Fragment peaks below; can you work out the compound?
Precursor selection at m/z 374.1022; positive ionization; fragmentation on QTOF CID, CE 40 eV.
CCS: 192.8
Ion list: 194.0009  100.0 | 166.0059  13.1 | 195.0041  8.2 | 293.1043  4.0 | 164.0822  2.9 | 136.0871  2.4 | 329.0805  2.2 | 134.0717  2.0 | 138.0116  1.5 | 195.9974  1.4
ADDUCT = [M+H]+
FORMULA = C17H16ClN5O3
SMILES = Cn1ncc2c1CCN(C(=O)c1cc3c(cc1Cl)NC(=O)C3)C2C(N)=O
